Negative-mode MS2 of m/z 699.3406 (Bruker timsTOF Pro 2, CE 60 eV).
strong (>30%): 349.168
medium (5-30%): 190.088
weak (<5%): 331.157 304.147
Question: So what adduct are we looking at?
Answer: [2M-H]-
Question: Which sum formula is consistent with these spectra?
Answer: C20H22N4O2
Question: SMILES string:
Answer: CC(C)(C)c1ccc(O)c(NC(=O)c2cccc(Cn3cncn3)c2)c1
